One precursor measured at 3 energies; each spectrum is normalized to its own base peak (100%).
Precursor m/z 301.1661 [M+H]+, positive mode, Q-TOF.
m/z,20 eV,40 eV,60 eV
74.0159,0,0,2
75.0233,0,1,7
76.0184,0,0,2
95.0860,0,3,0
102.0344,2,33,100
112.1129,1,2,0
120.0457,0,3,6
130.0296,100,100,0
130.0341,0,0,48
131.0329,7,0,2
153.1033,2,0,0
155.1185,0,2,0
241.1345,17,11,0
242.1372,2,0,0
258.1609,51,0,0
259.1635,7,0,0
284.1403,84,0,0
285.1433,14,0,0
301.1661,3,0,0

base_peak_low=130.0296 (C8H4NO+); base_peak_high=102.0344 (C7H4N+)
Exercise: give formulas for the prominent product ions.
284.1403 C16H18N3O2+, 258.1609 C15H20N3O+, 130.0296 C8H4NO+, 102.0344 C7H4N+
Suggest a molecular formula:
C16H20N4O2
Q: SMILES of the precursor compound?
CC1CCCN(C(=O)c2ccc(-c3ncon3)cc2)C1CN
